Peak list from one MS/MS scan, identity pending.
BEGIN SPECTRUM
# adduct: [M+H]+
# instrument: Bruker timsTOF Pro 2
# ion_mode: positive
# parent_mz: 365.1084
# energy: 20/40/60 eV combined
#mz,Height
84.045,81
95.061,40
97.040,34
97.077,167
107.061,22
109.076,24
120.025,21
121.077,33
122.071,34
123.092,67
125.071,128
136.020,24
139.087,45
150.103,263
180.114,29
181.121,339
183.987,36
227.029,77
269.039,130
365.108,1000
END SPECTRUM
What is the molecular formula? C16H17FN4O3S
Contained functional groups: nitrile; sulfonamide; benzene ring; morpholine; pyrazole; aryl fluoride
Report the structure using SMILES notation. CCn1cc(C2CN(S(=O)(=O)c3ccc(F)cc3C#N)CCO2)cn1
State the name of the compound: 2-{[2-(1-ethyl-1H-pyrazol-4-yl)morpholin-4-yl]sulfonyl}-5-fluorobenzonitrile
